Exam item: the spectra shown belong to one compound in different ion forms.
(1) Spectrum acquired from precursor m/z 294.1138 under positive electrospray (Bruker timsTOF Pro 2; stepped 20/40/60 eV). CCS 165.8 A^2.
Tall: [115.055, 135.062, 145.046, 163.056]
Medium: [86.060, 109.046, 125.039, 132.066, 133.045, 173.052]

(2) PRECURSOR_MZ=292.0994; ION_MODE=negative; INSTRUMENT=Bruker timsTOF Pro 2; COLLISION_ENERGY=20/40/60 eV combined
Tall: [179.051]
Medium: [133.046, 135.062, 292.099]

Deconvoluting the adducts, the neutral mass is 293.1065 from 294.1138 as [M+H]+; 293.1067 from 292.0994 as [M-H]-.
1. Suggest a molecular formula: C15H16FNO4
2. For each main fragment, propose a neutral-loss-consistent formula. from the [M-H]- precursor, 135.062 C9H8F-; 133.046 C9H6F-
3. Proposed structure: O=C(O)C1COCCN1C(=O)C1CC1c1ccc(F)cc1
